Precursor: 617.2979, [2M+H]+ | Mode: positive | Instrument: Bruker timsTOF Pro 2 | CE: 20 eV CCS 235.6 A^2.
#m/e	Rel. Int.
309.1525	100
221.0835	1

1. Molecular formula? C15H18F2N4O
2. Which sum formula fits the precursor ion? C30H37F4N8O2+
3. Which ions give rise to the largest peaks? 309.1525 C15H19F2N4O+
4. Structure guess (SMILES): CC(NCc1nnc2n1CCOCC2)c1ccc(F)cc1F
5. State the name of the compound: [(1S)-1-(2,4-difluorophenyl)ethyl]({5H,6H,8H,9H-[1,2,4]triazolo[4,3-d][1,4]oxazepin-3-yl}methyl)amine
